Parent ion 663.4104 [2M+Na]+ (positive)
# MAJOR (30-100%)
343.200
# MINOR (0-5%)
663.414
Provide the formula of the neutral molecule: C18H28N2O3. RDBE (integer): 6. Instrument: Bruker timsTOF Pro 2. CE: 20 eV. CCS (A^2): 256.6.
